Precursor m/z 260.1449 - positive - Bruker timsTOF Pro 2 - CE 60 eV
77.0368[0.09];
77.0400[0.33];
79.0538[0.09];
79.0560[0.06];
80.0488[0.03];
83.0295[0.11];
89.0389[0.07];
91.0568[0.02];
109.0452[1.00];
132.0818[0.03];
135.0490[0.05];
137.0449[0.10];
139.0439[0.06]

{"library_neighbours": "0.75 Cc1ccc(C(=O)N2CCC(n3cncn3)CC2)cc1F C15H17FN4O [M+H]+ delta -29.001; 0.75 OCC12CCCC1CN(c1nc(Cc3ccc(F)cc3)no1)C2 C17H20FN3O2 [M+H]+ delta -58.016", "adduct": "[M+H-H2O]+", "candidate_formulas": "C16H20FNO2 (+1.4 ppm), C6H18F3N7O2 (+2.8 ppm), C8H19N7O4 (-6.0 ppm); 11 CHNOPSFCl formulas within 10 ppm", "formula": "C16H20FNO2", "fragments": "109.0452 C7H6F+, 79.0538 C6H7+, 77.0368 C6H5+", "diagnostic_ions": "109.0452 = fluorobenzyl, 77.0368 = phenyl", "smiles": "Cc1cc(F)ccc1C(=O)NC1C2CCC(C2)C1CO"}
